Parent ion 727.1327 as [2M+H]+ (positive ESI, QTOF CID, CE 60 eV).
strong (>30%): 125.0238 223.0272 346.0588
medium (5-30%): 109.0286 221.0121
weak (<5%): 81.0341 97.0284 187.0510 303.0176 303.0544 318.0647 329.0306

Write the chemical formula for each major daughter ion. 346.0588 C16H13ClN3O4+; 223.0272 C10H8ClN2O2+; 125.0238 C6H5O3+. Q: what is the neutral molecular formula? C16H14ClN3O5. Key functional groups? carboxylic acid; amide; urea; benzene ring; furan; aryl chloride. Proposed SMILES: O=C(NCc1ccc(C(=O)O)o1)c1ccc(Cl)c(N2CCNC2=O)c1.
